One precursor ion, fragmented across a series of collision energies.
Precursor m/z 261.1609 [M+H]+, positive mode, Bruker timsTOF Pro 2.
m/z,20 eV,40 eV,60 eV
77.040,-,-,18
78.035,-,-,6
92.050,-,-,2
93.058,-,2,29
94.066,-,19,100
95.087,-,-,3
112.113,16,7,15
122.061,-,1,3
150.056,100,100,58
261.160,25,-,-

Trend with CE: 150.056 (C8H8NO2+) dominant early, 94.066 (C6H8N+) dominant late.
1. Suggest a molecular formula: C15H20N2O2
2. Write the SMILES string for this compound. Cc1cc(C)c(C(=O)N2CC3CCCC3C2)c(=O)[nH]1
